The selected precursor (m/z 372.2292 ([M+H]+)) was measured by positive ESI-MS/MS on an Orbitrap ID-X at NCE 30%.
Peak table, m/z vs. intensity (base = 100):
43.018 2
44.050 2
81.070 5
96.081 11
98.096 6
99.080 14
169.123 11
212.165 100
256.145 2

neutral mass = 371.2209
precursor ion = C21H30N3O3+
fragments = 212.165 C12H22NO2+, 99.080 C6H11O+, 96.081 C6H10N+
formula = C21H29N3O3
rdbe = 9
groups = tertiary amine; benzene ring; piperidine
smiles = C1(COC2CCN(Cc3nnc(-c4ccc(C)cc4)o3)CC2)CCCCO1
